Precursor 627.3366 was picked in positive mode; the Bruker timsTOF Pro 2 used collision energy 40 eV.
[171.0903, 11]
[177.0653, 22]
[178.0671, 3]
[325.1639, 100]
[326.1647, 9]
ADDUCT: [2M+Na]+
FORMULA: C16H22N4O2
SMILES: O=C1NCCCCC1NC(=O)N(Cc1ccccn1)C1CC1
